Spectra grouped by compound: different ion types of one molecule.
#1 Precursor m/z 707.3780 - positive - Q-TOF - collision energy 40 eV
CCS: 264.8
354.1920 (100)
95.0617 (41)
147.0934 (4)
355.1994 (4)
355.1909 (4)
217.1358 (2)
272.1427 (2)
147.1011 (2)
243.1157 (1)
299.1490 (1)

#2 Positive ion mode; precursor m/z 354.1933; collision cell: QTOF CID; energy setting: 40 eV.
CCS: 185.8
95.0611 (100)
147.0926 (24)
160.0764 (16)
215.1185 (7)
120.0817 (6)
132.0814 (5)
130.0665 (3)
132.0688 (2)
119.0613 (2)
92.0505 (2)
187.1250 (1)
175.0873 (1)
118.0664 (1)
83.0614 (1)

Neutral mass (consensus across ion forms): 353.1854 from 707.3780 as [2M+H]+; 353.1860 from 354.1933 as [M+H]+
Question: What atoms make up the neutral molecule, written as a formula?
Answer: C19H23N5O2
Question: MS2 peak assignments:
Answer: from the [M+H]+ precursor, 215.1185 C13H15N2O+; 160.0764 C10H10NO+; 147.0926 C9H11N2+; 120.0817 C8H10N+; 95.0611 C5H7N2+
Question: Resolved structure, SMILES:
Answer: Cn1cc(CNC(=O)C2CCC(=O)N(C3CC3)C2c2ccncc2)cn1
Question: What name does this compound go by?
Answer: (2S,3S)-1-cyclopropyl-N-[(1-methyl-1H-pyrazol-4-yl)methyl]-6-oxo-2-(pyridin-4-yl)piperidine-3-carboxamide
